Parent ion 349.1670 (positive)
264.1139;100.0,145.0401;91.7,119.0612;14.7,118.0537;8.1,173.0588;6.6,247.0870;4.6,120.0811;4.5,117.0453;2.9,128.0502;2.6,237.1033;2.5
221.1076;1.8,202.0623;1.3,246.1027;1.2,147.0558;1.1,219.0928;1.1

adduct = [M+H]+
formula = C20H20N4O2
diagnostic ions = 120.0811 = phenylalanine immonium
groups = amide; benzene ring; pyridine
smiles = O=C(NC(Cc1ccccc1)C(=O)NC1CC1)c1c[nH]c2ncccc12
instrument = Bruker timsTOF Pro 2
collision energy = 40 eV
ccs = 195.0
